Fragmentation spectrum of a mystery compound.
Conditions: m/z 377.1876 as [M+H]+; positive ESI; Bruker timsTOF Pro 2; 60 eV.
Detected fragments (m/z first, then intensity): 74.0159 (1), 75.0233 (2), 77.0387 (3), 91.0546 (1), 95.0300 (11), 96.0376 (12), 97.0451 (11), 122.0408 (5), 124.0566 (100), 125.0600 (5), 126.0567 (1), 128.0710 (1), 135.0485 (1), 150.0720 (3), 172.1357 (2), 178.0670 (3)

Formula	C20H25FN2O4
Smiles	O=C(C1CC(=O)N(c2ccc(F)cc2)C1)N1CCOCC2(CCOCC2)C1
